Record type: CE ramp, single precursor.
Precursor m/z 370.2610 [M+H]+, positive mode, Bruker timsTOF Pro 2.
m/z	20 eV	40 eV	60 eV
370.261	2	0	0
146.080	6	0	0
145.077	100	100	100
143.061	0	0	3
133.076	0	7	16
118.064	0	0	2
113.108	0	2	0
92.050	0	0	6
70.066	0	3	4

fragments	145.077 C9H9N2+; 133.076 C8H9N2+
formula	C21H31N5O
smiles	Cc1cccn2c(CN3CCC(NC(=O)NC4CCCCC4)CC3)cnc12
